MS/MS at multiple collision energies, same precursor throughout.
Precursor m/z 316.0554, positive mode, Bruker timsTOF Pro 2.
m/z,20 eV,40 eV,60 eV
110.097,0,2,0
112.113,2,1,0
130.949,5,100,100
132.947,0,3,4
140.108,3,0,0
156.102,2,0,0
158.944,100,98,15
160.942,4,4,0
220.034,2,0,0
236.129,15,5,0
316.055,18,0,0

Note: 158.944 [C5H4BrO+] is the top peak at low CE, replaced by 130.949 [C4H4Br+] once the energy is high.
{"adduct": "[M+H]+", "formula": "C13H18BrNO3", "smiles": "CCC1(C(=O)O)CCN(Cc2ccc(Br)o2)CC1"}
